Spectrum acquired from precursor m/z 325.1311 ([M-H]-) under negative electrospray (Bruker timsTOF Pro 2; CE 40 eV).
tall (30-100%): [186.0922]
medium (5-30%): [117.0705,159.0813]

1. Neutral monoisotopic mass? 326.1379
2. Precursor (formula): C17H17N4O3-
3. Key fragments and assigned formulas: 186.0922 C12H12NO-; 159.0813 C11H11O-; 117.0705 C9H9-
4. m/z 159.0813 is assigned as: C11H11O-
5. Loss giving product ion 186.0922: C5H5N3O2
6. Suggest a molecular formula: C17H18N4O3
7. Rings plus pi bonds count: 11
8. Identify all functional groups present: carboxylic acid, amide, benzene ring
9. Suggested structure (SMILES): Cc1nnc2n1CC(C(=O)O)N(C(=O)c1cccc3c1CCC3)C2
